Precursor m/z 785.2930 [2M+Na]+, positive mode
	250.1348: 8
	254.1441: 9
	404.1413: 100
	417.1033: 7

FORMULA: C21H23N3O2S
SMILES: CCn1cc(C(=O)N2CCC(NC(=O)c3ccsc3)CC2)c2ccccc21
NAME: N-[1-(1-ethyl-1H-indole-3-carbonyl)piperidin-4-yl]thiophene-3-carboxamide
INSTRUMENT: Bruker timsTOF Pro 2
COLLISION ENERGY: 60 eV
CCS: 276.4
